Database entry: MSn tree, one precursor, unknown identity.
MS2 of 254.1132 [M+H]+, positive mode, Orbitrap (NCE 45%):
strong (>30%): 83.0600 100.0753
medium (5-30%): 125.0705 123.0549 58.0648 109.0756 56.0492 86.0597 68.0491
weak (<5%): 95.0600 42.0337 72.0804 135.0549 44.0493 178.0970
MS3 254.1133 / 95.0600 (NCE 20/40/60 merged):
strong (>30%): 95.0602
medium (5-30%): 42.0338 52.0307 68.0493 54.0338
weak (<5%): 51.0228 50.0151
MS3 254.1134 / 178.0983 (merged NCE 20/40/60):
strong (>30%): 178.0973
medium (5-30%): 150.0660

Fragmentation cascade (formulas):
C11H16N3O4+, minus C6H9NO4 gives C5H7N2+
C11H16N3O4+, minus C2H4O3 gives C9H12N3O+
1. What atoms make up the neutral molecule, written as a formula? C11H15N3O4
2. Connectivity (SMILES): CCN1C(=O)COC(C(=O)O)C1c1ccnn1C
